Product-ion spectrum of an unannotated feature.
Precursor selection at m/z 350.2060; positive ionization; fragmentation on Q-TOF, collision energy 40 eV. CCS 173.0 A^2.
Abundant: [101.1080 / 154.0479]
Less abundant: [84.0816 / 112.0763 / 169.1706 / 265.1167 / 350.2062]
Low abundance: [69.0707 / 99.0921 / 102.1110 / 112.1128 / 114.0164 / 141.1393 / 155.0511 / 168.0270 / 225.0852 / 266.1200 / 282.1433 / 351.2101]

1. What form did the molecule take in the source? [M+H]+
2. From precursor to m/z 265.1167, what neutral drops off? C5H11N
3. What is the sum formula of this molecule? C16H26F3N3O2
4. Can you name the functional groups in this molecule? amide; tertiary amine; piperazine; trifluoromethyl
5. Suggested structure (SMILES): CC1CN(C(=O)C(C)(C)NC(=O)C(F)(F)F)CCN1C1CCCC1
